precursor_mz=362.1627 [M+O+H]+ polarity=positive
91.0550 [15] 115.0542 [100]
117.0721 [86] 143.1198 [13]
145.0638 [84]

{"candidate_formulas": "C11H26Cl2FN7 (-1.6 ppm), C20H19N5O (+4.5 ppm), C9H21F2N7O5 (+9.5 ppm); 47 CHNOPSFCl formulas within 10 ppm", "formula": "C20H19N5O", "diagnostic_ions": "91.0550 = benzyl/tropylium", "smiles": "O=C(c1cccc2c1CCC2)N1CCn2c(nnc2-c2cccnc2)C1", "instrument": "Bruker timsTOF Pro 2", "collision_energy": "60 eV"}
